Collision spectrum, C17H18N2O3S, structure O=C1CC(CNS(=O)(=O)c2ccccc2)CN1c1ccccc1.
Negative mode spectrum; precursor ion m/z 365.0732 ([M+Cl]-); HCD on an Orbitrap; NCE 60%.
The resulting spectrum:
{156.0116, 100}; {92.0499, 16}; {141.0006, 7}
